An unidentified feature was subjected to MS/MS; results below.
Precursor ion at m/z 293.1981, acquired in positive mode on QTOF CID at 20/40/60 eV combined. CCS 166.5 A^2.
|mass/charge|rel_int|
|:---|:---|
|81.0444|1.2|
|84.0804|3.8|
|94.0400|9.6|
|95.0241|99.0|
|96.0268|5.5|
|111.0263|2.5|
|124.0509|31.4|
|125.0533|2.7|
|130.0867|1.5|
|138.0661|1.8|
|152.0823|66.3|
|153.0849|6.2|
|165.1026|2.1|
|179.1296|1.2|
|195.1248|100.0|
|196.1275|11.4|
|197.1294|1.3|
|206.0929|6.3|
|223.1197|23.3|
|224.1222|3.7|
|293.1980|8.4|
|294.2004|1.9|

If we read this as [M+H]+, the neutral should be 293.1981 - 1.0073 = 292.1908 Da.
11 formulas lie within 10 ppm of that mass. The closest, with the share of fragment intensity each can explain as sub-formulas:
C8H24N10S +0.7 ppm, 62%
C13H29N2O3P -2.6 ppm, 64%
C15H24N4O2 +3.1 ppm, 91%
C14H29ClN2O2 -3.2 ppm, 64%
C10H25ClN8 +6.0 ppm, 88%
Fragments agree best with C15H24N4O2, which has 6 rings plus double bonds and a +3.1 ppm error.
Reading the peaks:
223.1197 C10H15N4O2+, loss of C5H10
206.0929 C10H12N3O2+, loss of C5H13N
195.1248 C9H15N4O+, loss of C6H10O
152.0823 C7H10N3O+, loss of C8H15NO
124.0509 C5H6N3O+, loss of C10H19NO
95.0241 C4H3N2O+, loss of C11H22N2O
94.0400 C4H4N3+, loss of C11H21NO2
Explained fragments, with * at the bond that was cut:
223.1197 *n1nccc1C(=O)N1CCCNC(=O)C1C
95.0241 *C(=O)c1ccnn1*
The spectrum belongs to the C15H24N4O2 compound n1(C(CC)CC)nccc1C(=O)N1CCCNC(=O)C1C.
